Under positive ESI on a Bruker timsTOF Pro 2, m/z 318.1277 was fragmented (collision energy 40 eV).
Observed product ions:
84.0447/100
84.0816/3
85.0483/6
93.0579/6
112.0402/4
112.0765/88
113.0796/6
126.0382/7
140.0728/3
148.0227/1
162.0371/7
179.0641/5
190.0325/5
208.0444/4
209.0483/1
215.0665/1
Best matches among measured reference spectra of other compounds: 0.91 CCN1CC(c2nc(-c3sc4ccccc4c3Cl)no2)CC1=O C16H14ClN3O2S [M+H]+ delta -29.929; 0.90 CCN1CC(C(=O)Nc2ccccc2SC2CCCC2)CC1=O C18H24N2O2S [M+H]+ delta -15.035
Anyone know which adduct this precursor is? [M+H]+
Formula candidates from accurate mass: C16H19N3O2S (+2.0 ppm), C15H24ClNO2S (-3.8 ppm), C8H18ClF2N7O2 (+8.1 ppm), C14H18F3N3S (+9.7 ppm); 48 CHNOPSFCl formulas within 10 ppm
Elemental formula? C16H19N3O2S
Please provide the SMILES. CCN1CC(C(=O)Nc2ccccc2SCCC#N)CC1=O
